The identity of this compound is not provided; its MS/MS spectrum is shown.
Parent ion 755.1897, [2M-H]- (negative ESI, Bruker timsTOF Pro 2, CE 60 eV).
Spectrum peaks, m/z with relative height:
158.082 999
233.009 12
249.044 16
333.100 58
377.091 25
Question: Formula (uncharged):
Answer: C18H19ClN2O5
Question: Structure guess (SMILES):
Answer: c1oc(-c2ccc(Cl)cc2)nc1CC(=O)N(CC(=O)O)C1CCOCC1
